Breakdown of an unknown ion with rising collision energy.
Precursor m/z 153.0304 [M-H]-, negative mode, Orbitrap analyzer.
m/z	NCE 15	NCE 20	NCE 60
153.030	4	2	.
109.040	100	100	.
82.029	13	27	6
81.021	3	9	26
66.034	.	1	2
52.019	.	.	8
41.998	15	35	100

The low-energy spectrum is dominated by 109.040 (C5H5N2O-), the high-energy spectrum by 41.998 (CNO-).
Q: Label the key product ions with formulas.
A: 109.040 C5H5N2O-, 41.998 CNO-
Q: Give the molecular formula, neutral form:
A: C6H6N2O3
Q: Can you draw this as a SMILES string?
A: O=C(O)Cn1cccnc1=O
